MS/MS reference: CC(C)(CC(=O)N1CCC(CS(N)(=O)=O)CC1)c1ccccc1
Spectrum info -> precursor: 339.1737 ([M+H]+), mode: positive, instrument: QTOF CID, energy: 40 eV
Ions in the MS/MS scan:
mz,intensity,formula
81.071,3,C6H9+
82.066,2,C5H8N+
91.055,46,
98.098,10,C6H12N+
119.086,100,C9H11+
124.077,3,C7H10NO+
162.059,7,C6H12NO2S+
179.085,32,
205.064,2,C7H13N2O3S+
221.097,4,
CCS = 180.9
